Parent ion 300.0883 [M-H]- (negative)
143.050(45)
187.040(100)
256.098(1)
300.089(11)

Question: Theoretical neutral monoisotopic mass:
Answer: 301.0950
Question: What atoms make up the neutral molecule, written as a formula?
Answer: C16H15NO5
Question: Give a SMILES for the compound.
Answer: O=C(O)C1COCCN1C(=O)c1cccc(-c2ccoc2)c1
Question: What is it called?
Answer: 4-[3-(furan-3-yl)benzoyl]morpholine-3-carboxylic acid
Question: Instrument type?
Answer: Bruker timsTOF Pro 2
Question: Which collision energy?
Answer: 20/40/60 eV combined
